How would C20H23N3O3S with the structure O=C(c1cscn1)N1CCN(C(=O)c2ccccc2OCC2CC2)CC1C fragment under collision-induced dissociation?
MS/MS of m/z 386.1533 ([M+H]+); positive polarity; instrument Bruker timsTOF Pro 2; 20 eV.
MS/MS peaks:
121.029:76[C7H5O2+] 147.081:49[C10H11O+] 155.029:24[C6H7N2OS+] 175.076:221[C11H11O2+] 212.086:999[C9H14N3OS+] 266.133:132 332.107:735[C16H18N3O3S+] 386.154:624[C20H24N3O3S+]
CCS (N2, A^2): 189.8
